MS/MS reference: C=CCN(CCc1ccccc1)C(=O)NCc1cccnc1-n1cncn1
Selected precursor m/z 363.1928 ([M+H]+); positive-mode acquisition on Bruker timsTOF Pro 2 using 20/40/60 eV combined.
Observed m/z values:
mzs <- c(77.039, 79.055, 91.055, 103.055, 105.070, 117.070, 128.050, 130.066, 131.050, 132.057, 146.061, 159.067, 162.128, 188.108, 202.073, 363.194)
intensities <- c(9, 9, 5, 15, 100, 5, 6, 21, 8, 15, 8, 73, 84, 90, 41, 19)
CCS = 180.9
